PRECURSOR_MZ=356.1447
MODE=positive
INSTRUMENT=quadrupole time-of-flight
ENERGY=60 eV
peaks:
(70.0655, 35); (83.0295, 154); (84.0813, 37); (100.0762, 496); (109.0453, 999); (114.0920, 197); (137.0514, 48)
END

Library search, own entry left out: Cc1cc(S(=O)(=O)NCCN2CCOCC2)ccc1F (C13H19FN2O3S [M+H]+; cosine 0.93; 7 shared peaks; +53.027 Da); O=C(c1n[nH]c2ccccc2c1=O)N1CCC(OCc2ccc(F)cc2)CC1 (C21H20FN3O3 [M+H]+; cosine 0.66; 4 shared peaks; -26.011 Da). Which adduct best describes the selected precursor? [M+H]+. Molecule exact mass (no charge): 355.1366. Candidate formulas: C11H17F4N7O2 (-1.6 ppm), C16H22FN3O3S (+2.3 ppm), C14H19F2N7S (-4.6 ppm), C14H22ClN7S (+8.0 ppm), C13H24Cl2FN5O (+9.1 ppm); 72 CHNOPSFCl formulas within 10 ppm. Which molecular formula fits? C16H22FN3O3S. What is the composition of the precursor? C16H23FN3O3S+. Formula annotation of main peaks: 114.0920 C6H12NO+, 109.0453 C7H6F+, 100.0762 C5H10NO+, 84.0813 C5H10N+, 70.0655 C4H8N+. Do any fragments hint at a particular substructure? 109.0453 = fluorobenzyl, 100.0762 = methylene-morpholinium. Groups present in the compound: tertiary amine, nitrile, sulfonamide, benzene ring, morpholine, aryl fluoride. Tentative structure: Cc1cc(S(=O)(=O)N(CCC#N)CCN2CCOCC2)ccc1F.
